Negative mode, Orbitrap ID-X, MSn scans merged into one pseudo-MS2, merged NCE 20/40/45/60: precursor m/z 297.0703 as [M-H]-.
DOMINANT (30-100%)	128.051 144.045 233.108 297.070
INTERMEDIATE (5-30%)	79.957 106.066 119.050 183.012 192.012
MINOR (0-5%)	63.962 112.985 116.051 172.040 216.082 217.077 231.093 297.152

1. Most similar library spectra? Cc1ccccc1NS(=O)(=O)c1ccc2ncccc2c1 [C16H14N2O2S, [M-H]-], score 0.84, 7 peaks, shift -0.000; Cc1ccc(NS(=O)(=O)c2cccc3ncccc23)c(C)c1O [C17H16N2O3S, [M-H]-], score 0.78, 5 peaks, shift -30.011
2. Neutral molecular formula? C16H14N2O2S
3. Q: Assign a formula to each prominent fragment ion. 192.012 C9H6NO2S-; 128.051 C9H6N-; 106.066 C7H8N-
4. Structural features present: aniline nitrogen; sulfonamide; benzene ring; pyridine
5. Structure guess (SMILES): Cc1ccccc1NS(=O)(=O)c1cccc2ncccc12
